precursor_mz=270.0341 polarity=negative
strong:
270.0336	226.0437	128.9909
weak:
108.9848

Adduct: [M-H]-
Candidate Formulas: C12H11ClFNO3 (+0.8 ppm), C10H10FN3O3S (-4.8 ppm), C15H10ClNO2 (+5.1 ppm), C10H10ClF4NO (+9.9 ppm); 33 CHNOPSFCl formulas within 10 ppm
Formula: C12H11ClFNO3
Neutral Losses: CO2 (carbon dioxide) to 226.0437
Smiles: O=C(O)C1CCN(C(=O)c2ccc(Cl)cc2F)C1
Instrument: Bruker timsTOF Pro 2
Collision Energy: 20 eV
Ccs: 171.7
